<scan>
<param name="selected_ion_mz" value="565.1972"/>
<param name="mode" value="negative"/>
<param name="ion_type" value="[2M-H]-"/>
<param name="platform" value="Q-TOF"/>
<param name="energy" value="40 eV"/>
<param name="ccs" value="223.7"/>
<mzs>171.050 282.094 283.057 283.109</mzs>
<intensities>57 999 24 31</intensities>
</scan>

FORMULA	C14H15F2NO3
FRAGMENTS	282.094 C14H14F2NO3-, 171.050 C8H7F2NO-
RDBE	7
SMILES	O=C(NC1CCCC1C(=O)O)c1ccc(C(F)F)cc1
